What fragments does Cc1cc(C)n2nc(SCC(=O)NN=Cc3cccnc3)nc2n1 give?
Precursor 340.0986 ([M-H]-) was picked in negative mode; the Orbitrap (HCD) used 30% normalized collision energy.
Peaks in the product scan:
strong (>30%): 179.0389 [C7H7N4S-] 266.1151
medium (5-30%): 146.0591 [C7H6N4-] 147.0670 [C7H7N4-] 162.0779
weak (<5%): 219.0339 [C9H7N4OS-] 236.0603 [C9H10N5OS-]
